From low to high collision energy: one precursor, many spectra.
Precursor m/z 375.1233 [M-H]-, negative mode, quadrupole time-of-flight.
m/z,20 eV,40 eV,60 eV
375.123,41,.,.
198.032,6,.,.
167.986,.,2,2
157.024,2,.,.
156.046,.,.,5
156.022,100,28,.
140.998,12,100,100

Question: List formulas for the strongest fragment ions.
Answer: 156.022 C7H7ClNO-
Question: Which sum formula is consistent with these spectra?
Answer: C18H21ClN4O3
Question: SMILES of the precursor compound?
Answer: CCn1nc2c(cc1=O)CN(CC(=O)Nc1cc(Cl)ccc1OC)CC2
